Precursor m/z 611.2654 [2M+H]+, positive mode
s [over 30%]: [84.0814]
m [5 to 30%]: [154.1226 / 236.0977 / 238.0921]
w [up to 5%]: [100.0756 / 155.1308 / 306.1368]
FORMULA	C16H20ClN3O
RDBE	8
GROUPS	amide; aniline nitrogen; nitrile; benzene ring; piperidine; aryl chloride
NAME	2-[(1-butanoylpiperidin-4-yl)amino]-6-chlorobenzonitrile
SMILES	c1(C#N)c(Cl)cccc1NC1CCN(C(=O)CCC)CC1
INSTRUMENT	Bruker timsTOF Pro 2
COLLISION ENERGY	60 eV
CCS	236.2
